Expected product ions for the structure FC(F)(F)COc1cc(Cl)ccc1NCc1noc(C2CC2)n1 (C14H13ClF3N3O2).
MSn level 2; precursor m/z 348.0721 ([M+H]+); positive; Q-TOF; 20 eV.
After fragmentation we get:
S [over 30%]:
238.024 [C9H8ClF3NO+], 312.096 [C14H13F3N3O2+], 313.103 [C14H14F3N3O2+]
M [5 to 30%]:
244.069 [C10H9F3N3O+], 248.059 [C12H11ClN3O+], 249.066, 265.062, 280.046 [C10H10ClF3N3O+], 348.073 [C14H14ClF3N3O2+]
W [up to 5%]:
180.033, 250.065, 263.019
Collision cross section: 176.8
